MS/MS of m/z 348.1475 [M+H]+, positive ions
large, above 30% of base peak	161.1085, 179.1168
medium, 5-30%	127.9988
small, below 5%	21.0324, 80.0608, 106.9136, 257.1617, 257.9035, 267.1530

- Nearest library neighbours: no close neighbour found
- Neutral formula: C18H22ClN3O2
- Precursor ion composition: C18H23ClN3O2+
- Major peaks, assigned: 179.1168 C10H15N2O+, 80.0608 C6H8+
- What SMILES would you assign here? Cc1ccc(C(=O)NC(c2cnn(C)c2)C2(CO)CCC2)c(Cl)c1
- Which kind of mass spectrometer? Bruker timsTOF Pro 2
- Collision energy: 20 eV
- Collision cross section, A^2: 269.9
